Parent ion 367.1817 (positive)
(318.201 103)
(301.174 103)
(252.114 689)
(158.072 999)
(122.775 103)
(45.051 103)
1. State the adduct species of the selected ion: [M+H]+
2. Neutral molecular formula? C19H24F2N2O3
3. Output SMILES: CNC(=O)C1CCN(C(=O)C2(c3ccc(F)cc3F)CCOCC2)CC1
4. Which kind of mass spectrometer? Bruker timsTOF Pro 2
5. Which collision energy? 60 eV
6. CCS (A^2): 193.9
